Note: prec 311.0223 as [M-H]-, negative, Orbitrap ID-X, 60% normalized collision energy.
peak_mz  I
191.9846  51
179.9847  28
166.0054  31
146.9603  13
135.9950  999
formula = C16H9ClN2O3
groups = benzene ring; furan; pyrimidine; aryl chloride
smiles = O=c1[nH]c2c(oc3ccc(Cl)cc32)c(=O)n1-c1ccccc1
